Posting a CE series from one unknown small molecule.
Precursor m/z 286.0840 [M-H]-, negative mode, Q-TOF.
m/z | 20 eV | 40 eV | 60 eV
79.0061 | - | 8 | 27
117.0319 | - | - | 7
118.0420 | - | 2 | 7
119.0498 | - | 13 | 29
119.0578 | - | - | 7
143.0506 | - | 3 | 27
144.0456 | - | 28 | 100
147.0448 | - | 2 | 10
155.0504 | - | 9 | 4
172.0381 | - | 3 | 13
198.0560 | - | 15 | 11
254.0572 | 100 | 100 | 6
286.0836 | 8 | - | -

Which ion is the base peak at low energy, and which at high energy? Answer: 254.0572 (C13H8N3O3-) and 144.0456 (C9H6NO-), respectively.
FRAGMENTS: 254.0572 C13H8N3O3-, 147.0448 C9H7O2-, 144.0456 C9H6NO-, 119.0498 C8H7O-, 79.0061 C4HNO-
FORMULA: C14H13N3O4
SMILES: COC(=O)c1n[nH]cc1NC(=O)c1ccc2c(c1)CCO2
